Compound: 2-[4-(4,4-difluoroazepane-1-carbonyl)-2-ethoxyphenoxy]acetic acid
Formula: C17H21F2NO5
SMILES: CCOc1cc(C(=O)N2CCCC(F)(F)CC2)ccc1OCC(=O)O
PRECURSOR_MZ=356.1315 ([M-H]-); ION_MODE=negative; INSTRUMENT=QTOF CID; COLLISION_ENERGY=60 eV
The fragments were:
high at m/z 108.022; 250.089; 269.088; 270.095.
mid at m/z 109.029; 136.017; 249.080; 268.079.
Ion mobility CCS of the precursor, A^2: 187.6
